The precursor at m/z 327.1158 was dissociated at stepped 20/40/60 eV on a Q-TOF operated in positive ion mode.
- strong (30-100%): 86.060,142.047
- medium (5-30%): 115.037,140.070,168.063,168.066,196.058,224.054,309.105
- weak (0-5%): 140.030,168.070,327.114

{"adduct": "[M+H]+", "formula": "C15H16F2N2O4", "smiles": "O=C(O)CCCNC(=O)C1CC(=O)N(c2cc(F)cc(F)c2)C1"}
